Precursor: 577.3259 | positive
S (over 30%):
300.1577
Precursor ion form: [2M+Na]+. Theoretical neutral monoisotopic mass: 277.1678. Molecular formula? C16H23NO3. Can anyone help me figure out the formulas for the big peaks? 300.1577 C16H23NNaO3+. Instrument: Bruker timsTOF Pro 2. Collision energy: 40 eV. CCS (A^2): 230.8.
